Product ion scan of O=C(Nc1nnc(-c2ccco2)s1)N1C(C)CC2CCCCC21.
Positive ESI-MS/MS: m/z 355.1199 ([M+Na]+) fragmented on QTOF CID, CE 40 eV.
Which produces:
77.038	10	C6H5+
81.071	8	C6H9+
200.117	16
204.138	10
215.984	100	C7H3N3NaO2S+
355.127	9
